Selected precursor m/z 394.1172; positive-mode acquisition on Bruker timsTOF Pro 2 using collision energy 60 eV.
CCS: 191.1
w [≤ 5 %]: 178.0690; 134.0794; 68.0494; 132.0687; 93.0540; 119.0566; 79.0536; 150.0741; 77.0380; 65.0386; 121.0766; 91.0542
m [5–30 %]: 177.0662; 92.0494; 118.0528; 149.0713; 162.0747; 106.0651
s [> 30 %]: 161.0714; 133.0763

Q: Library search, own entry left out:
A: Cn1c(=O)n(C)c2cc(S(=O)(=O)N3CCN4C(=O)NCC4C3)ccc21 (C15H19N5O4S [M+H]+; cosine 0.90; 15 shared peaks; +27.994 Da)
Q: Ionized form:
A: [M+H]+
Q: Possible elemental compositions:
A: C10H17F5N7O2P (-0.6 ppm), C16H19N5O5S (-1.9 ppm), C16H25ClFN3OS2 (-3.1 ppm), C15H19F3N3O4P (+8.6 ppm), C22H12FN7 (-9.9 ppm); 147 CHNOPSFCl formulas within 10 ppm
Q: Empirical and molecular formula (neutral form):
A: C16H19N5O5S
Q: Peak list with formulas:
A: 161.0714 C9H9N2O+; 133.0763 C8H9N2+; 118.0528 C7H6N2+
Q: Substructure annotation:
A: alcohol, sulfonamide, benzene ring, pyrrolidine, imidazole
Q: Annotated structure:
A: Cc1noc(C2CC(O)CN2S(=O)(=O)c2ccc3c(c2)n(C)c(=O)n3C)n1
